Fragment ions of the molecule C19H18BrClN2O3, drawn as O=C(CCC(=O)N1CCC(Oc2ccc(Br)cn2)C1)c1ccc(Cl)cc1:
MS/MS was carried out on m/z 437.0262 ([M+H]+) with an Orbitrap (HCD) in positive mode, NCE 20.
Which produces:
(70.065; 11.2)(C4H8N+) (195.021; 100.0)(C10H8ClO2+) (225.986; 4.1)(C9H9BrNO+) (243.013; 47.7)(C9H12BrN2O+) (246.068; 2.7)(C14H13ClNO+) (264.079; 17.6)(C14H15ClNO2+) (437.026; 13.9)(C19H19BrClN2O3+)
